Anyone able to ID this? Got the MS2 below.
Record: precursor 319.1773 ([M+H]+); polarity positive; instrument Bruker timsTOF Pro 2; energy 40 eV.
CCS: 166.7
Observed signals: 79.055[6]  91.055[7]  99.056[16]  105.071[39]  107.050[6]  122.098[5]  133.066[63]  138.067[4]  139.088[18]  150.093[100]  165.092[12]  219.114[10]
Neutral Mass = 318.1692
Precursor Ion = C16H23N4O3+
Formula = C16H22N4O3
Rdbe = 8
Groups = methoxy; urea; pyrrolidine; furan; imidazole
Smiles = N(CCn1ccnc1)C(=O)N1CCCC1c1ccc(COC)o1
